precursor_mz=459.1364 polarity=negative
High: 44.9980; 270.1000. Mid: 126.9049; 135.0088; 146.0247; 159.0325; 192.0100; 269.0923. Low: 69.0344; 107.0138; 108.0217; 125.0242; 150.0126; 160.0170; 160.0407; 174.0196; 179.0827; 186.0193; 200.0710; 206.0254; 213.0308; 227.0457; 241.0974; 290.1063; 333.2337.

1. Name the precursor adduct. [M+HCOO]-
2. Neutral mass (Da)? 414.1378
3. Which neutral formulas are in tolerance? C17H20F6N2O3 (+0.9 ppm), C15H28FN2O6PS (-1.9 ppm), C13H22F3N6O4P (-2.5 ppm), C25H22ClF3 (+4.8 ppm); 92 CHNOPSFCl formulas within 5 ppm
4. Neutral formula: C17H20F6N2O3
5. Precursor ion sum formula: C18H21F6N2O5-
6. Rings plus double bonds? 6
7. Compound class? Benzoic acids and derivatives
8. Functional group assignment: amide, secondary amine, benzene ring, piperidine, trifluoromethyl
9. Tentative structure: O=C(NCC1CCCCN1)c1cc(OCC(F)(F)F)ccc1OCC(F)(F)F
10. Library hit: flecainide
11. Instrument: Orbitrap ID-X
12. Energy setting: 60% (normalized)
